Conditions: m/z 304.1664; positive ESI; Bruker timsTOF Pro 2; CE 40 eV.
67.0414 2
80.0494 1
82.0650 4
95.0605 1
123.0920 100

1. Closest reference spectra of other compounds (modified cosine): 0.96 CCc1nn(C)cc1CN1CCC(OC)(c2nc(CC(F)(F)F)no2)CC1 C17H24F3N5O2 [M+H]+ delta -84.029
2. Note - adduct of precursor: [M+H]+
3. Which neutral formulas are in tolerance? C16H21N3O3 (+2.7 ppm), C14H23F2N3S (+3.5 ppm), C9H18FN9O2 (+7.8 ppm), C11H19F2N7O (-9.2 ppm); 20 CHNOPSFCl formulas within 10 ppm
4. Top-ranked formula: C16H21N3O3
5. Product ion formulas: 123.0920 C7H11N2+; 82.0650 C5H8N+
6. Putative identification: 2-(3,5-dimethyl-1H-pyrazol-4-yl)ethyl 4H,5H,6H,7H,8H-cyclohepta[d][1,2]oxazole-3-carboxylate
7. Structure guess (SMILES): Cc1n[nH]c(C)c1CCOC(=O)c1noc2c1CCCCC2
